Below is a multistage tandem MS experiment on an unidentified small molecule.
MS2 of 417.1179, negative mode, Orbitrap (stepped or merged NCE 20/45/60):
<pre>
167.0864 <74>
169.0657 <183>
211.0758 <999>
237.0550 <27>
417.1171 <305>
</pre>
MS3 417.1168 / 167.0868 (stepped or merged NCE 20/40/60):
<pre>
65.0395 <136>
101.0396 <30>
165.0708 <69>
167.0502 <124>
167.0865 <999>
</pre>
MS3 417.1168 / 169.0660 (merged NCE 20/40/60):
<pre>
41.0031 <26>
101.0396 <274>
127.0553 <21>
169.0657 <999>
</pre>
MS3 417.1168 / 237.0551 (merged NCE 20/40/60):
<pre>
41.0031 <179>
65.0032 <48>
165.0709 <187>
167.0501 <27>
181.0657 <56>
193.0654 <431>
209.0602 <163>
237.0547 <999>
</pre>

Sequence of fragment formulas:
C21H21O9-, minus C8H10O9 gives C13H11-
C21H21O9-, minus C6H12O6 gives C15H9O3-
adduct: [M-H]-
formula: C21H22O9
name: [3,4,5-trihydroxy-6-(hydroxymethyl)oxan-2-yl] 2,4-dihydroxy-6-[(E)-2-phenylethenyl]benzoate
smiles: c1cccc(C=Cc2cc(O)cc(O)c2C(=O)OC2OC(CO)C(O)C(O)C2O)c1
